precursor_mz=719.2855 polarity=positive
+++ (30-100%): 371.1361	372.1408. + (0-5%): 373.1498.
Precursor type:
[2M+Na]+
Exact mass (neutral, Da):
348.1474
Based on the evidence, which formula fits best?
C21H20N2O3
MS2 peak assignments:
371.1361 C21H20N2NaO3+
MS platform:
Bruker timsTOF Pro 2
Collision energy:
60 eV
Collision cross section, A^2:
282.3
